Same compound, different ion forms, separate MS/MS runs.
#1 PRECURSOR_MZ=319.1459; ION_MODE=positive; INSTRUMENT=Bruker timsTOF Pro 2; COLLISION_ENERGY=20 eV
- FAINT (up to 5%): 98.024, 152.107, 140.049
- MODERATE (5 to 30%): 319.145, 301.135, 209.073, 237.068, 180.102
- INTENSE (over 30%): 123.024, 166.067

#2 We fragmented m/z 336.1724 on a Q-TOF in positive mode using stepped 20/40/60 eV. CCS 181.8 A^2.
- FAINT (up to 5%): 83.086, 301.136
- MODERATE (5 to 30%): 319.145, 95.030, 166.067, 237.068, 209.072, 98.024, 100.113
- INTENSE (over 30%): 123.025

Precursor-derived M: 335.1652 from 319.1459 as [M+H-NH3]+, 335.1651 from 336.1724 as [M+H]+.
{"formula": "C17H22FN3O3", "fragments": "from the [M+H-NH3]+ precursor, 301.135 C17H18FN2O2+; 237.068 C11H10FN2O3+; 209.073 C10H10FN2O2+; 166.067 C9H9FNO+; 123.024 C7H4FO+", "smiles": "c1cccc(C(=O)NC(CC(N)=O)C(=O)NC2CCCCC2)c1F"}
